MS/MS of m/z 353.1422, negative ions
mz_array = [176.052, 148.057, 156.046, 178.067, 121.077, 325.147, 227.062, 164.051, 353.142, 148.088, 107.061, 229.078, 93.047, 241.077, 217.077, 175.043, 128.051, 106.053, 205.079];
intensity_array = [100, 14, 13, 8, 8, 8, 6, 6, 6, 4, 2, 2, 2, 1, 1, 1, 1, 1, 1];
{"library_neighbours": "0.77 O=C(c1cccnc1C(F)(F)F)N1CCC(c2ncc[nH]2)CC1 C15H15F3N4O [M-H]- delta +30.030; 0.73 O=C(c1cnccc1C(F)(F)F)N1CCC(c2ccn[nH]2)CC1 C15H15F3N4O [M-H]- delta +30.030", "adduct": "[M-H]-", "neutral_mass": "354.1492", "candidate_formulas": "C19H19FN4O2 (+0.8 ppm), C19H22N4OS (-5.5 ppm), C19H28ClO2P (-5.8 ppm); 65 CHNOPSFCl formulas within 10 ppm", "formula": "C19H19FN4O2", "precursor_ion": "C19H18FN4O2-", "fragments": "325.147 C18H18FN4O-; 178.067 C10H9FNO-; 176.052 C10H7FNO-; 164.051 C9H7FNO-; 156.046 C10H6NO-; 148.088 C8H10N3-; 148.057 C9H7FN-; 121.077 C7H9N2-", "rdbe": "12", "smiles": "Cc1cc(F)c2nc(O)cc(C(=O)N3CCC(c4ccn[nH]4)CC3)c2c1", "instrument": "Bruker timsTOF Pro 2", "collision_energy": "40 eV", "ccs": "191.4"}
